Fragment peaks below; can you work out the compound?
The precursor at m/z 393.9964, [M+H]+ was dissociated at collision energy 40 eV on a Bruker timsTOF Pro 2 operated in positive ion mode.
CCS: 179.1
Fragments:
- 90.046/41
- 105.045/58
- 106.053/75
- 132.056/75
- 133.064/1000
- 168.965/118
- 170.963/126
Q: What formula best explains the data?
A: C14H12BrN5O2S
Q: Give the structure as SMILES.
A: Cc1cc(S(=O)(=O)Nc2ccccc2-n2cnnn2)ccc1Br
